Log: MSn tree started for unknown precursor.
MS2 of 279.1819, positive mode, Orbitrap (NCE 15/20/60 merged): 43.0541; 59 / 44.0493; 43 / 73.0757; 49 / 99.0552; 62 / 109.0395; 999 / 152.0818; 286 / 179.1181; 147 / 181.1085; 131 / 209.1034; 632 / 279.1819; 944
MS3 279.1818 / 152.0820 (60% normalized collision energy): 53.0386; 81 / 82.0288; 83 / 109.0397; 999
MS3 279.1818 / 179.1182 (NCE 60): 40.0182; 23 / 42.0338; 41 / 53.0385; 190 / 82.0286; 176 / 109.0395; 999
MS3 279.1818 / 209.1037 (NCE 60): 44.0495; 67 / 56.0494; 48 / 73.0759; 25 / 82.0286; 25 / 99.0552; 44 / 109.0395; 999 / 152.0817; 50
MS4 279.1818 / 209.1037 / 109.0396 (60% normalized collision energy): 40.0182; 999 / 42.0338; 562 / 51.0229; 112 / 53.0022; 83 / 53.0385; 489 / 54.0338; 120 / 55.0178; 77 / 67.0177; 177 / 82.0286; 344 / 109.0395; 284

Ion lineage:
C14H23N4O2+, minus C7H13NO gives C7H10N3O+
C14H23N4O2+, minus C4H8N2O gives C10H15N2O+
C14H23N4O2+, minus C5H10 gives C9H13N4O2+, minus C4H8N2O gives C5H5N2O+
Adduct: [M+H]+
Formula: C14H22N4O2
Smiles: CCC(CC)n1ncc(C(=O)N2CCNC(=O)C2)c1C
